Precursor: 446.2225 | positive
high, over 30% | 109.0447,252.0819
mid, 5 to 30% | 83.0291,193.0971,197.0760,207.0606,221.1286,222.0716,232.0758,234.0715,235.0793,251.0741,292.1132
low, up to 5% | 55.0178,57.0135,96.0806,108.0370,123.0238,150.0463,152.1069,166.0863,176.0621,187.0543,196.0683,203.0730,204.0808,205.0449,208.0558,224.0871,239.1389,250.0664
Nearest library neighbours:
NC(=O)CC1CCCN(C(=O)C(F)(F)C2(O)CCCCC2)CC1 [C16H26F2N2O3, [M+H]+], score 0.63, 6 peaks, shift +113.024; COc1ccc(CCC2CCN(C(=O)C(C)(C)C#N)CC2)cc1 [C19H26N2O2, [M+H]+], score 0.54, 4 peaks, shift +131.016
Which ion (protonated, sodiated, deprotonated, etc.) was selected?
[M+H]+
Elemental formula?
C27H28FN3O2
Peak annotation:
252.0819 C16H11FNO+, 251.0741 C16H10FNO+, 235.0793 C16H10FN+, 234.0715 C16H9FN+, 222.0716 C15H9FN+, 221.1286 C12H17N2O2+, 207.0606 C15H8F+, 109.0447 C7H6F+
Which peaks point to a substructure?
109.0447 = fluorobenzyl
What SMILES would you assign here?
O=C(c1cc2ccccc2n1Cc1ccccc1F)N1CCC2C(CCC(=O)N2C2CC2)C1
Instrument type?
Orbitrap ID-X, MSn scans merged into one pseudo-MS2
Which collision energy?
NCE 20/30/40/60 merged
